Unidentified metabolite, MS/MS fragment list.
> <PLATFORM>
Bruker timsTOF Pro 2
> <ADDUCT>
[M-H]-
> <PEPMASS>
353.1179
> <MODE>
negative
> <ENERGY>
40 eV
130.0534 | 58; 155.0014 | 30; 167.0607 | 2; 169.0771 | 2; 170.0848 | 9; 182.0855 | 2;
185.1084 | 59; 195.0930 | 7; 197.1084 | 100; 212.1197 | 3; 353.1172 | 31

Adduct [M-H]- -> M = 353.1179 + 1.0073 = 354.1252 Da
Taking C19H19ClN4O from the 90 candidates at 10 ppm (+1.2 ppm error, RDBE 12).
Product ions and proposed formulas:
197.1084 C13H13N2-, loss of C6H5ClN2O
195.0930 C13H11N2-, loss of C6H7ClN2O
185.1084 C12H13N2-, loss of C7H5ClN2O
170.0848 C11H10N2-, loss of C8H8ClN2O
155.0014 C6H4ClN2O-, loss of C13H14N2
130.0534 C8H6N2-, loss of C11H12ClN2O
Answer: 2-{[1-(5-chloropyridine-2-carbonyl)piperidin-4-yl]methyl}-1H-1,3-benzodiazole; C19H19ClN4O; c1(C(=O)N2CCC(Cc3nc4ccccc4[nH]3)CC2)ccc(Cl)cn1
